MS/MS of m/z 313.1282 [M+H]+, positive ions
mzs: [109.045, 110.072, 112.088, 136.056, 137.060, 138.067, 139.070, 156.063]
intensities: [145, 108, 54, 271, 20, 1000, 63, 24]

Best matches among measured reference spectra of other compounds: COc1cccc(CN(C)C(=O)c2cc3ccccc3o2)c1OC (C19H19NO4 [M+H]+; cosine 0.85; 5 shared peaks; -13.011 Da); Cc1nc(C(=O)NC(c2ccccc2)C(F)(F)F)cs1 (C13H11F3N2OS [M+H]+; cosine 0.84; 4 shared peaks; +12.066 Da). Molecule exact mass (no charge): 312.1198. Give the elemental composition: C14H15F3N4O. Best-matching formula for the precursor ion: C14H16F3N4O+. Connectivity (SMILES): c1(NC(=O)NCC(F)(F)c2cccc(F)c2)cc(C)n(C)n1. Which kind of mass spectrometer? Bruker timsTOF Pro 2. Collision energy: 40 eV. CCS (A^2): 174.1.
